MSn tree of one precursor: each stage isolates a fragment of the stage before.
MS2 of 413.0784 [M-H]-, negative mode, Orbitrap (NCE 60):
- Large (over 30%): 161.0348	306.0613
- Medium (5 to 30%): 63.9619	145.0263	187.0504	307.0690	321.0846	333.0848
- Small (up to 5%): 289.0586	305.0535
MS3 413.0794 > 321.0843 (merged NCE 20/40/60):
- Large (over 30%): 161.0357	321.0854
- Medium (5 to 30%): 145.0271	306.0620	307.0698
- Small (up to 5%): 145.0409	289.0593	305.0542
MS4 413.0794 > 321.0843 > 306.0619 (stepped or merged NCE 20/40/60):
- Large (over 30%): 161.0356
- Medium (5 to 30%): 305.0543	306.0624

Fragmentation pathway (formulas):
C18H16F3N2O4S- -(C2H4O2S)-> C16H12F3N2O2- -(CH3)-> C15H9F3N2O2-
Chemical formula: C18H17F3N2O4S. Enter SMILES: COc1ccc(N2CCCS2(=O)=O)cc1NC(=O)c1cccc(C(F)(F)F)c1.
